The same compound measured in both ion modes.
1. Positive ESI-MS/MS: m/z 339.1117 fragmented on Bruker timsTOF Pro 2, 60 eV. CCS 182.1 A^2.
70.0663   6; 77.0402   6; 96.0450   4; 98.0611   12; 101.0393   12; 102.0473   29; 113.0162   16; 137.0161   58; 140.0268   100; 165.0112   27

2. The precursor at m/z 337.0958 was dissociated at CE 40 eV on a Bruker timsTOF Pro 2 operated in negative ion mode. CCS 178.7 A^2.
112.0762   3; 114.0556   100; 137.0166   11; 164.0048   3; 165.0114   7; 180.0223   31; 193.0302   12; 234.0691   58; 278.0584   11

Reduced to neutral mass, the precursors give 338.1044 from 339.1117 as [M+H]+, 338.1031 from 337.0958 as [M-H]-.
formula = C16H19ClN2O4
fragments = from the [M-H]- precursor, 278.0584 C14H13ClNO3-, 234.0691 C13H13ClNO-, 180.0223 C9H7ClNO-, 137.0166 C8H6Cl-, 114.0556 C5H8NO2-
smiles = CC(=O)NC(CC(=O)N1CCC(C(=O)O)C1)c1ccc(Cl)cc1
